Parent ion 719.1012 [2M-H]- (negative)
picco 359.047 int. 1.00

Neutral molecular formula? C14H17ClN2O5S
State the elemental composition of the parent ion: C28H33Cl2N4O10S2-
Double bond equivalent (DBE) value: 7
Instrument: Bruker timsTOF Pro 2
Collision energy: 20 eV
CCS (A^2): 248.1
